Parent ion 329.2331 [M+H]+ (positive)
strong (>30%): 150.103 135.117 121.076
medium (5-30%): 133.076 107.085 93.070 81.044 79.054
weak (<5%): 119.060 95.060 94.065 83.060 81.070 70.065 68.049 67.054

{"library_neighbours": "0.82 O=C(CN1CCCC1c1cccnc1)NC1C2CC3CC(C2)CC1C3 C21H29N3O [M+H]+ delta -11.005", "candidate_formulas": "C19H36S2 (-0.1 ppm), C9H26F2N10O (-0.3 ppm), C19H28N4O (-1.5 ppm), C14H28F4N4 (+2.5 ppm), C18H32O5 (+2.6 ppm); 8 CHNOPSFCl formulas within 5 ppm", "formula": "C19H28N4O", "precursor_ion": "C19H29N4O+", "fragments": "150.103 C8H12N3+; 135.117 C10H15+; 133.076 C8H9N2+; 121.076 C7H9N2+; 93.070 C7H9+", "groups": "amide; tertiary amine; pyrrolidine; pyrazole", "name": "N-(adamantan-2-yl)-2-[2-(1H-pyrazol-5-yl)pyrrolidin-1-yl]acetamide", "smiles": "O=C(CN1CCCC1c1ccn[nH]1)NC1C2CC3CC(C2)CC1C3", "instrument": "Orbitrap ID-X", "collision_energy": "NCE 60"}
